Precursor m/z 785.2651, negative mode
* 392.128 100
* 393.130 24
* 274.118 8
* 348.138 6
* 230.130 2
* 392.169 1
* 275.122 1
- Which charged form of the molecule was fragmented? [2M-H]-
- Give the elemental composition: C18H23N3O5S
- Which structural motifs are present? carboxylic acid, amide, sulfone, benzene ring, imidazole
- So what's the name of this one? (2S)-2-{[1-(1,1-dioxo-1lambda6-thiolan-3-yl)-2-methyl-1H-1,3-benzodiazol-5-yl]formamido}-3-methylbutanoic acid
- Output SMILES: Cc1nc2cc(C(=O)NC(C(=O)O)C(C)C)ccc2n1C1CCS(=O)(=O)C1
- MS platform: Bruker timsTOF Pro 2
- Energy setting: 40 eV
- CCS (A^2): 272.8
